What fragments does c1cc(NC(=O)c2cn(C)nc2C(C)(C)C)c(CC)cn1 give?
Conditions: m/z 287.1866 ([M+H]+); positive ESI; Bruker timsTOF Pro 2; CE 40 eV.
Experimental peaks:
strong (>30%): 165.1027 [C9H13N2O+]
medium (5-30%): 123.0556 [C6H7N2O+] 147.0920 [C9H11N2+]
weak (<5%): 150.0791 [C8H10N2O+] 122.0842 [C7H10N2+] 106.0655 [C7H8N+] 123.0919 [C7H11N2+] 124.0762 137.0710 [C7H9N2O+] 95.0607 [C5H7N2+]
CCS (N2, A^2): 178.5
